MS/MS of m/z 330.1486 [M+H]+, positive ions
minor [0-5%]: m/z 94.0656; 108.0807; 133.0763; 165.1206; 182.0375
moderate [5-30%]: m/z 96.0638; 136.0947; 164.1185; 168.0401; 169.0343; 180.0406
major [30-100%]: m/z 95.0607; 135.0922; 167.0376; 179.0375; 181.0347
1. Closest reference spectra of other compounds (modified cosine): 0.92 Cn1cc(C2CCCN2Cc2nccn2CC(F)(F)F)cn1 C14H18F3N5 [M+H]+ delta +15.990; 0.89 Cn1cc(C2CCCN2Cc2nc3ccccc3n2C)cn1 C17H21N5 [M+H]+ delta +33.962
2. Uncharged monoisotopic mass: 329.1407
3. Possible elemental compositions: C12H17F2N7O2 (+0.4 ppm), C17H20ClN5 (+1.8 ppm), C10H25ClN5O3P (+9.0 ppm); 47 CHNOPSFCl formulas within 10 ppm
4. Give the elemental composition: C17H20ClN5
5. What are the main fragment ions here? 179.0375 C9H8ClN2+; 167.0376 C8H8ClN2+; 164.1185 C9H14N3+; 135.0922 C8H11N2+; 95.0607 C5H7N2+
6. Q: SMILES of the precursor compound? Cn1cc(C2CCCN2Cc2nc3cc(Cl)ccc3n2C)cn1
7. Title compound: 5-chloro-1-methyl-2-{[2-(1-methyl-1H-pyrazol-4-yl)pyrrolidin-1-yl]methyl}-1H-1,3-benzodiazole
8. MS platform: Bruker timsTOF Pro 2
9. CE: 40 eV
10. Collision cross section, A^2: 174.5
